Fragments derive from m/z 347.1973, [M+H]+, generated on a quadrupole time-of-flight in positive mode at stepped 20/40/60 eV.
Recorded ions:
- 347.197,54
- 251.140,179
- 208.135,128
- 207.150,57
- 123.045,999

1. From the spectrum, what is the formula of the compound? C19H26N2O4
2. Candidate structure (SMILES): Cc1cc(C)c(C(=O)NCC(NC(=O)c2oc(C)cc2C)C(C)C)o1
